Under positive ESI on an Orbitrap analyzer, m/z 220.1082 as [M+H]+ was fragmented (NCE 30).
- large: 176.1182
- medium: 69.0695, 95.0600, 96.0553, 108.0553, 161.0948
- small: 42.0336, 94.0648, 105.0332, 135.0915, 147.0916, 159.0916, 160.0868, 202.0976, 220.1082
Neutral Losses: H2O (water) to 202.0976; CO2 (carbon dioxide) to 176.1182
Formula: C11H13N3O2
Rdbe: 7
Groups: carboxylic acid; pyrazole
Smiles: Cc1cc(C(=O)O)c(C)n1-c1cnn(C)c1
